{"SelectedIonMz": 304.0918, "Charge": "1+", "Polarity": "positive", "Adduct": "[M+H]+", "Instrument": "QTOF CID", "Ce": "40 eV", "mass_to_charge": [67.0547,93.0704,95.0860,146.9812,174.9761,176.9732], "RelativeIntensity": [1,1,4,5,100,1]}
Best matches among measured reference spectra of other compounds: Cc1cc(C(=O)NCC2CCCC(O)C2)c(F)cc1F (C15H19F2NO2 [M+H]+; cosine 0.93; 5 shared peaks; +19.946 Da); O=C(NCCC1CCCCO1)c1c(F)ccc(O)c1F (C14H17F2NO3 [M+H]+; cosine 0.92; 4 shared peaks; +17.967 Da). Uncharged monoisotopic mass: 303.0838. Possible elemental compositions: C14H16ClF2NO2 (+2.5 ppm), C9H17Cl2F2N5 (+5.3 ppm), C15H9N7O (-7.7 ppm), C9H14ClF4N5 (-9.4 ppm); 49 CHNOPSFCl formulas within 10 ppm. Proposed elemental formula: C14H16ClF2NO2. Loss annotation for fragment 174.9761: C7H15NO. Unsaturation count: 6. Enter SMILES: c1(Cl)cc(F)c(C(=O)N2CCCC2CC(C)O)cc1F.
